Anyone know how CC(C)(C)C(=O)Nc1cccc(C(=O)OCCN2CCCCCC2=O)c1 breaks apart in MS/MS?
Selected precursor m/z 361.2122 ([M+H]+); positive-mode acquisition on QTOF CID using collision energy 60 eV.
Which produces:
**dominant (>30%)** 140.107 [C8H14NO+]
**intermediate (5-30%)** 112.113 [C7H14N+] / 98.060 [C5H8NO+]
**minor (<5%)** 69.070 [C5H9+] / 204.103 [C12H14NO2+] / 96.081 [C6H10N+]
Ion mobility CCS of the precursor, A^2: 184.2
